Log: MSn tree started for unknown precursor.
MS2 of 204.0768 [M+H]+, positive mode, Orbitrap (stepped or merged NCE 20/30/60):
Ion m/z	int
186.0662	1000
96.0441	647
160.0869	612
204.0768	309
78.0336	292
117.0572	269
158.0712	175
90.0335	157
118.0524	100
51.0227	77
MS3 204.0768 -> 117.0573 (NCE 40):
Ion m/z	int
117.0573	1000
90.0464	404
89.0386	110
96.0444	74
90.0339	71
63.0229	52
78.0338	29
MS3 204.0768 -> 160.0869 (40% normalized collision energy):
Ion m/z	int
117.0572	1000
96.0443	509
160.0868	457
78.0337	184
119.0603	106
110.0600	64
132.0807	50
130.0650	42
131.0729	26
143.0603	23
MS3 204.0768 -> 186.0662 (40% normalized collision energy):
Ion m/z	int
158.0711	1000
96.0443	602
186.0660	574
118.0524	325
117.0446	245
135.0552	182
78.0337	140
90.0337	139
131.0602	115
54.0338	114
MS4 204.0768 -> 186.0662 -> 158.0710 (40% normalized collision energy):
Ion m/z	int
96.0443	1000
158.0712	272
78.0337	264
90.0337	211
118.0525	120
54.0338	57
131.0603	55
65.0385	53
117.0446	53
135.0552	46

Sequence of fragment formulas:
C10H10N3O2+ -(CO2)-> C9H10N3+
C10H10N3O2+ -(H2O)-> C10H8N3O+ -(CO)-> C9H8N3+
Anyone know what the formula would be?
C10H9N3O2
Propose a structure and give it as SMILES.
Cc1cc(C(=O)O)nn1-c1ccccn1
